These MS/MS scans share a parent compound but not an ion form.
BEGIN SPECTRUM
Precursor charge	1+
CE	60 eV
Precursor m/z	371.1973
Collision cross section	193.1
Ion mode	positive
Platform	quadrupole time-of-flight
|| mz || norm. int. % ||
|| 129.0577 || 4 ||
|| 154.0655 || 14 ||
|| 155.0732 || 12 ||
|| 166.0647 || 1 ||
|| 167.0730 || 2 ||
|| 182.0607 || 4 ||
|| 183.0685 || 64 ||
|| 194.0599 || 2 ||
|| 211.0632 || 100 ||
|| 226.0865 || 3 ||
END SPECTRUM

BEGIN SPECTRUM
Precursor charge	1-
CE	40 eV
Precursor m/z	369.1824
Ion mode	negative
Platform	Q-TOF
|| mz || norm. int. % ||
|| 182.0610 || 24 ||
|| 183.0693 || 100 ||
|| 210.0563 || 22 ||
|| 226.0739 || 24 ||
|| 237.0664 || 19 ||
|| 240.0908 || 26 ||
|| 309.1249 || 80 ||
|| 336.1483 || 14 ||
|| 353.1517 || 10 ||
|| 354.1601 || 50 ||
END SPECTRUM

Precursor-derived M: 370.1900 from 371.1973 as [M+H]+; 370.1897 from 369.1824 as [M-H]-.
1. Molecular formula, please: C21H26N2O4
2. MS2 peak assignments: from the [M-H]- precursor, 354.1601 C20H22N2O4-, 309.1249 C18H17N2O3-, 240.0908 C14H12N2O2-, 183.0693 C12H9NO-, 182.0610 C12H8NO-
3. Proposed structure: COc1ccccc1Nc1ccccc1C(=O)NCC1(CCO)CCOC1
